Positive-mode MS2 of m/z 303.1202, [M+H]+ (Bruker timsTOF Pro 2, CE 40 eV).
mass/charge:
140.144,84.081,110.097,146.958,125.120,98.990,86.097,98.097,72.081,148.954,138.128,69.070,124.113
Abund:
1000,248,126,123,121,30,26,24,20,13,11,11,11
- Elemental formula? C13H22N2O2S2
- What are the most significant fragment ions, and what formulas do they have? 140.144 C9H18N+, 110.097 C7H12N+, 84.081 C5H10N+
- Telltale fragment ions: 84.081 = tetrahydropyridinium (piperidine type)
- Assigned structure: CC(C)(CN1CCCCC1)NS(=O)(=O)c1cccs1
